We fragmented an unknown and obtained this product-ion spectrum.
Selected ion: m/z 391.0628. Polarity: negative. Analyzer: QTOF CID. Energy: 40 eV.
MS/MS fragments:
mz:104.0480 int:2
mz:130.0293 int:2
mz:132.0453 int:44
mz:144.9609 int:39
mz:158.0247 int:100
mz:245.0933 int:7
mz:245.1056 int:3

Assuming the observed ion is [M-H]-, M is 391.0628 + 1.0073 = 392.0701 Da.
My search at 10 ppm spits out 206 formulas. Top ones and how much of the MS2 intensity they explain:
C14H15ClF2N4O5 +0.4 ppm, 100%
C15H13FN6O4S -0.6 ppm, 100%
C19H18Cl2N2O3 +1.6 ppm, 100%
Rather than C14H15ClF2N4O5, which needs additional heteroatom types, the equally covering C19H18Cl2N2O3 is selected (+1.6 ppm, RDBE 11).
How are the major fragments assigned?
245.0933 C13H13N2O3-, loss of C6H4Cl2
158.0247 C9H4NO2-, loss of C10H13Cl2NO
144.9609 C6H3Cl2-, loss of C13H14N2O3
132.0453 C8H6NO-, loss of C11H11Cl2NO2
Structure: O=C(Nc1ccc(CC(=O)N2CCOCC2)cc1)c1cc(Cl)ccc1Cl (C19H18Cl2N2O3).
Heads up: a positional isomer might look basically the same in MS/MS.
